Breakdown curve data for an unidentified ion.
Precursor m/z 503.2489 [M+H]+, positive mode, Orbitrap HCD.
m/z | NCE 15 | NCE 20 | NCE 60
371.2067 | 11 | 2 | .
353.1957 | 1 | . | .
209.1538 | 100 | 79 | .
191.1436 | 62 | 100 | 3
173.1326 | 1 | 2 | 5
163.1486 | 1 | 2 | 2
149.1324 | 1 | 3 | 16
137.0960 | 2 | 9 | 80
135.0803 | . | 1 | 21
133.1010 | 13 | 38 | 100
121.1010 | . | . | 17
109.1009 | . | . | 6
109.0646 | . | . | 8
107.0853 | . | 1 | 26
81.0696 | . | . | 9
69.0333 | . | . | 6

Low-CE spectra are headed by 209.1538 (C13H21O2+); high-CE spectra are headed by 133.1010 (C10H13+).
Fragments: 371.2067 C19H31O7+; 209.1538 C13H21O2+; 191.1436 C13H19O+; 149.1324 C11H17+; 137.0960 C9H13O+; 135.0803 C9H11O+; 133.1010 C10H13+; 121.1010 C9H13+
Formula: C24H38O11
Np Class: Terpenoids; Apocarotenoids; Megastigmanes
Name: Eriojaposide A
Smiles: CC1=CC(=O)CC(C)(C)C1C=CC(C)OC1OC(COC2OCC(O)C(O)C2O)C(O)C(O)C1O
Reported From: Eriobotrya japonica
